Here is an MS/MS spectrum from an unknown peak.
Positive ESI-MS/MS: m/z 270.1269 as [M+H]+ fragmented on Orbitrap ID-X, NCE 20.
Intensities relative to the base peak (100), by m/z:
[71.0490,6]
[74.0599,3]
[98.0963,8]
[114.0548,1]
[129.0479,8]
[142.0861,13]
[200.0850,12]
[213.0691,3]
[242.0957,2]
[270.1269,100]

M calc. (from [M+H]+): 270.1269 - 1.0073 = 269.1196 Da
Accurate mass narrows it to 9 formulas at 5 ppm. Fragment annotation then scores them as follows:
C12H19N3O2S -0.6 ppm, 100%
C11H21ClFNO3 +0.8 ppm, 62%
C10H21FNO4P +1.5 ppm, 81%
C9H17F2N3O4 +3.4 ppm, 76%
C9H20FN3O3S -4.9 ppm, 69%
Top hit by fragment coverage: C12H19N3O2S [-0.6 ppm, RDBE 5]
Product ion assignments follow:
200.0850 C8H14N3OS+, loss of C4H6O
142.0861 C7H12NO2+, loss of C5H8N2S
129.0479 C5H9N2S+, loss of C7H11NO2
98.0963 C6H12N+, loss of C6H8N2O2S
71.0490 C4H7O+, loss of C8H13N3OS
Candidate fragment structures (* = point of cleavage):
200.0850 *N(CC)C(=O)c1nnc(C(C)C)s1
142.0861 *C(=O)N(CC)C1CCOC1
129.0479 *c1nnc(C(C)C)s1
71.0490 *C1CCOC1
Candidate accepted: CCN(C(=O)c1nnc(C(C)C)s1)C1CCOC1, C12H19N3O2S.
